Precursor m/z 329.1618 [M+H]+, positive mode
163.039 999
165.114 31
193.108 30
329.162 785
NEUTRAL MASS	328.1535
CANDIDATE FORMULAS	C14H21FN4O4 (-0.5 ppm), C17H20N4O3 (+3.0 ppm), C13H28O7S (-3.2 ppm), C9H25ClN8OS (-4.7 ppm), C16H24O7 (+7.1 ppm); 42 CHNOPSFCl formulas within 10 ppm
FORMULA	C17H20N4O3
SMILES	Cn1cnnc1C1CCN(C(=O)c2cccc3c2OCCO3)CC1
INSTRUMENT	Bruker timsTOF Pro 2
COLLISION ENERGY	20 eV
CCS	174.3
